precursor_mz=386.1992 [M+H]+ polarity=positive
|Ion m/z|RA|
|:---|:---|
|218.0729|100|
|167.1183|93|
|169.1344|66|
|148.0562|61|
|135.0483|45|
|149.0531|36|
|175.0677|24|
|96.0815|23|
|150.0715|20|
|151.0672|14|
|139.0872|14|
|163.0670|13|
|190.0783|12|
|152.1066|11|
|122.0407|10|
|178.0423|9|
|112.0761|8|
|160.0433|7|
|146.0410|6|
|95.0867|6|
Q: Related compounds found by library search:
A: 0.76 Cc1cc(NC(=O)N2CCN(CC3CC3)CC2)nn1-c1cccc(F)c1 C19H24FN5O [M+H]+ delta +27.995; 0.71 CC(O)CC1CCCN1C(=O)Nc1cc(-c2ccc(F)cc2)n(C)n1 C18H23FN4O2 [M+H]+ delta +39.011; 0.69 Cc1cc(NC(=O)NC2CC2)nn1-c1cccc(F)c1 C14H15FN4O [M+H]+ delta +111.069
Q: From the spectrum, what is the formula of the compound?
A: C20H24FN5O2
Q: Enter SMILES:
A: Cc1cc(NC(=O)N2CCC3(CCN(C)C3=O)CC2)nn1-c1cccc(F)c1
Q: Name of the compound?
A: N-[1-(3-fluorophenyl)-5-methyl-1H-pyrazol-3-yl]-2-methyl-1-oxo-2,8-diazaspiro[4.5]decane-8-carboxamide
Q: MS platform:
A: Bruker timsTOF Pro 2
Q: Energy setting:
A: 60 eV
Q: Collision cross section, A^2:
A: 198.5
